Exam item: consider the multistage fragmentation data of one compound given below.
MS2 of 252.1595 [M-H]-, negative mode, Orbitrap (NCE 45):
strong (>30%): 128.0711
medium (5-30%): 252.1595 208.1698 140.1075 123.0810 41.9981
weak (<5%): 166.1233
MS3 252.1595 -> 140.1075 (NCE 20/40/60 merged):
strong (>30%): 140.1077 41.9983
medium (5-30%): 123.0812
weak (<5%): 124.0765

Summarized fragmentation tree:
C14H22NO3- -(C6H8O2)-> C8H14NO-
Anyone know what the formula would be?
C14H23NO3
Compound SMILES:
C(=O)(O)C1CCN(C(=O)C2C(C)(C)C2(C)C)CC1
